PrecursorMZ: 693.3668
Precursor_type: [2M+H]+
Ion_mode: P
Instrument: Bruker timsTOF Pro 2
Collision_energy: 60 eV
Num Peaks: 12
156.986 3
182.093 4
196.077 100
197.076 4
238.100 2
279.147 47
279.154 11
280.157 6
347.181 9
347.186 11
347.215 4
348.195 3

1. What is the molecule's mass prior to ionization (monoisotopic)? 346.1794
2. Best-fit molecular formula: C21H22N4O
3. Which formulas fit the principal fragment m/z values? 347.186 C21H23N4O+, 279.147 C18H19N2O+, 196.077 C13H10NO+
4. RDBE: 13
5. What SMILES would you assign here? O=C(c1cc(C2CC2)nc2ccccc12)N1CCCC(n2ccnc2)C1
